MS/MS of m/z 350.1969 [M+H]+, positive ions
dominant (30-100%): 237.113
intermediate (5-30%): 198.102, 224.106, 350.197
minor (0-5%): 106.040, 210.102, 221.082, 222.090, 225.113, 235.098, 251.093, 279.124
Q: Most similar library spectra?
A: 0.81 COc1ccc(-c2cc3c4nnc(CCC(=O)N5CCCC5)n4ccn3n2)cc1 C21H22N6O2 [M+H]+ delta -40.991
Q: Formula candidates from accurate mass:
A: C20H31NS2 (-0.5 ppm), C16H28FNO6 (-1.3 ppm), C20H23N5O (-1.8 ppm), C17H29F2NO2S (+2.6 ppm), C9H25F2N7O5 (+3.2 ppm); 14 CHNOPSFCl formulas within 5 ppm
Q: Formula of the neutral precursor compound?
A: C20H23N5O
Q: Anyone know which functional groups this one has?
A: amide, benzene ring, imidazole
Q: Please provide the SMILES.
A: Cc1ccc(-c2nc3cnccn3c2NCCC(=O)NCC2CC2)cc1
Q: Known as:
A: N-(CYCLOPROPYLMETHYL)-3-{[2-(4-METHYLPHENYL)IMIDAZO[1,2-A]PYRAZIN-3-YL]AMINO}PROPANAMIDE
Q: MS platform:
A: Orbitrap ID-X
Q: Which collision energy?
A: NCE 45
